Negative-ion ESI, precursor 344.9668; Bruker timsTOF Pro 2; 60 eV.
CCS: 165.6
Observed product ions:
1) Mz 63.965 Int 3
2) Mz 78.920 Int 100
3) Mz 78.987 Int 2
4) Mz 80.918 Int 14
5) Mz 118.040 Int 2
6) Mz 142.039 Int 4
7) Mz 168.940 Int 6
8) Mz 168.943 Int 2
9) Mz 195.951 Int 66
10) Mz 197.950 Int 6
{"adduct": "[M-H]-", "formula": "C10H11BrN4O3S", "smiles": "c1cc(NC(=O)CN(C)S(C)(=O)=O)nc(C#N)c1Br", "name": "N-(5-bromo-6-cyanopyridin-2-yl)-2-(N-methylmethanesulfonamido)acetamide"}
